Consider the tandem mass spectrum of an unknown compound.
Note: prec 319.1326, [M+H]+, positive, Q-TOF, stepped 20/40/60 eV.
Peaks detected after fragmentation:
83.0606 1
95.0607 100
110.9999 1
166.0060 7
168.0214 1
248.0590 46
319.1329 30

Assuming [M+H]+, subtracting the adduct gives 319.1326 - 1.0073 = 318.1253 Da for the neutral.
Of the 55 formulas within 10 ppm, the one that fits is C16H19ClN4O (+1.8 ppm, RDBE 9).
Working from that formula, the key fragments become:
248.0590 C12H11ClN3O+, loss of pyrrolidine (C4H9N)
166.0060 C8H5ClNO+, loss of C8H15N3
95.0607 C5H7N2+, loss of C11H13ClN2O
Annotation: c1cc(Cl)cc(C(=O)N2CCCC2)c1NCc1nccn1C, C16H19ClN4O
